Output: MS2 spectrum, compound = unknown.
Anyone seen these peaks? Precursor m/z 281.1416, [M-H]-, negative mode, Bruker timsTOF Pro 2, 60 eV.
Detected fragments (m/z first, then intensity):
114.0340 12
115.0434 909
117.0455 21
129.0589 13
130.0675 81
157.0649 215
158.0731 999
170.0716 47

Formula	C16H18N4O
Smiles	O=C(NCCc1nc(-c2ccccc2)n[nH]1)C1CC=CC1
Name	N-[2-(3-phenyl-1H-1,2,4-triazol-5-yl)ethyl]cyclopent-3-ene-1-carboxamide
